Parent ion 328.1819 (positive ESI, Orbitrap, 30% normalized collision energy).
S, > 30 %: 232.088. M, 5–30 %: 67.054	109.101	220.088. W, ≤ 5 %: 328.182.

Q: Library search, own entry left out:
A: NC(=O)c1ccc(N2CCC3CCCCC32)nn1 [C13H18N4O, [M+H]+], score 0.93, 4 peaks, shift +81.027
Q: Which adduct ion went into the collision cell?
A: [M+H]+
Q: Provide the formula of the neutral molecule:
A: C19H22FN3O
Q: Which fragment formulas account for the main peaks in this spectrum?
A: 232.088 C12H11FN3O+, 220.088 C11H11FN3O+, 109.101 C8H13+, 67.054 C5H7+
Q: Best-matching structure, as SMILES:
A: Cc1ccc(-n2ccnc(NCCC3=CCCCC3)c2=O)cc1F
